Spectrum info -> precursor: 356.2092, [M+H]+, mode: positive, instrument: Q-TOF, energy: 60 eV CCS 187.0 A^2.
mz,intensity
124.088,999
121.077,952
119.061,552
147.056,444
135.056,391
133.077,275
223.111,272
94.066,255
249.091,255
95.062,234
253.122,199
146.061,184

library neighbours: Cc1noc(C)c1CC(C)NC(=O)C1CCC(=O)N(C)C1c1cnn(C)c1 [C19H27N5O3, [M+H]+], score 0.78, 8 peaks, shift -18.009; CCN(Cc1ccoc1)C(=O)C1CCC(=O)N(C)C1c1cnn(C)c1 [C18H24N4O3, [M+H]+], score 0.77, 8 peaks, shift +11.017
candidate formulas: C14H28F3N5S (+0.5 ppm), C19H25N5O2 (+3.1 ppm), C16H35ClNO3P (-6.7 ppm); 33 CHNOPSFCl formulas within 10 ppm
formula: C19H25N5O2
fragments: 147.056 C8H7N2O+, 135.056 C7H7N2O+, 124.088 C6H10N3+, 121.077 C7H9N2+, 119.061 C7H7N2+
smiles: C1(c2cnn(C)c2)C(C(=O)Nc2cc(C)cc(CN)c2)CCC(=O)N1C
name: N-[3-(aminomethyl)-5-methylphenyl]-1-methyl-2-(1-methyl-1H-pyrazol-4-yl)-6-oxopiperidine-3-carboxamide
